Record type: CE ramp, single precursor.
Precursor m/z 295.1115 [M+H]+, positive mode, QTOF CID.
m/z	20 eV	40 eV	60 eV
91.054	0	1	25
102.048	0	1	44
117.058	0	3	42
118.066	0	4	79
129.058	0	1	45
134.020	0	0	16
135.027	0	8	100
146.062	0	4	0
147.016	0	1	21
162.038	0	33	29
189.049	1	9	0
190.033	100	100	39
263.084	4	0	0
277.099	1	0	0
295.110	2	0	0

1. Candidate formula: C14H18N2O3S
2. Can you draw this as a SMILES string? COCC(CO)NC(=O)c1c[nH]cc1-c1ccc(C)s1
